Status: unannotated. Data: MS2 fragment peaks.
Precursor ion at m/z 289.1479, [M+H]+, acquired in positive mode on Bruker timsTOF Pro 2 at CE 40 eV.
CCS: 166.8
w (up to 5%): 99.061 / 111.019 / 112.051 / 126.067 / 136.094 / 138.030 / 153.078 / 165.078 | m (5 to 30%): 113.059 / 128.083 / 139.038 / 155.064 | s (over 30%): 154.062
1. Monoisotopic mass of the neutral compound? 288.1398
2. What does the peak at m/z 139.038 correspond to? C5H5N3O2+
3. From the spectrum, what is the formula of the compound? C12H18F2N4O2
4. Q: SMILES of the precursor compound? COc1cc(NC(=O)NCC2CCCC2(F)F)nn1C
